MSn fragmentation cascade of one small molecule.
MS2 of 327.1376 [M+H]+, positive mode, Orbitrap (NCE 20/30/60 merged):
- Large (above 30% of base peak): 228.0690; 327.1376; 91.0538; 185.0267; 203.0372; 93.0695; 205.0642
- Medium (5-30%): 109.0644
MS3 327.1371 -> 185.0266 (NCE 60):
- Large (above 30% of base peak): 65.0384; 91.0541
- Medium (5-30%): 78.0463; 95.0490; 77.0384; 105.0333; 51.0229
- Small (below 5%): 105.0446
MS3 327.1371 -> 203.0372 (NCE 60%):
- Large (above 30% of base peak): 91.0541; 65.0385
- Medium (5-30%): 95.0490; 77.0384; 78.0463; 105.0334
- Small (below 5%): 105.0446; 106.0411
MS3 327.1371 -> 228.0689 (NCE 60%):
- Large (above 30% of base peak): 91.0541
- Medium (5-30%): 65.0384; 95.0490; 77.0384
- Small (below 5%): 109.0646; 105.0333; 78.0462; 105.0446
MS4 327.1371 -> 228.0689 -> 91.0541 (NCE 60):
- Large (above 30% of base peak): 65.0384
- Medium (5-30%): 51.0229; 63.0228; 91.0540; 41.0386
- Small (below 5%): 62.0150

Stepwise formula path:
C15H23N2O4S+ -(C7H14N2O)-> C8H9O3S+
C15H23N2O4S+ -(C5H9NO)-> C10H14NO3S+ -(C3H7NO3S)-> C7H7+
Molecular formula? C15H22N2O4S. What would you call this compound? 2-Methoxy-5,N-dimethyl-N-(2-oxo-2-pyrrolidin-1-yl-ethyl)-benzenesulfonamide. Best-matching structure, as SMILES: COc1ccc(C)cc1S(=O)(=O)N(C)CC(=O)N1CCCC1.
